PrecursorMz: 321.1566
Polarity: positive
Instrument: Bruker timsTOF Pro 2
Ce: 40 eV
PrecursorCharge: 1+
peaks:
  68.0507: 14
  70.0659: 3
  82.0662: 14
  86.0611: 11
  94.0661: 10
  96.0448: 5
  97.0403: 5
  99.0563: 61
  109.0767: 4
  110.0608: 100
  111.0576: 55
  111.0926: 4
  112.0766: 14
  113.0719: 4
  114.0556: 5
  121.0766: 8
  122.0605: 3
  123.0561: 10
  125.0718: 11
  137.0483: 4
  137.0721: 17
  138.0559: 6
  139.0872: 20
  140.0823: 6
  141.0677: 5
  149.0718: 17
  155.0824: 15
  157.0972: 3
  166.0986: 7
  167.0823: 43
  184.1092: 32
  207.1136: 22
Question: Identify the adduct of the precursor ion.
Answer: [M+H]+
Question: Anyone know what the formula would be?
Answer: C15H20N4O4
Question: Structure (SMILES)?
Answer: Cc1noc(C)c1CC(=O)NC1COCC1Oc1cnn(C)c1
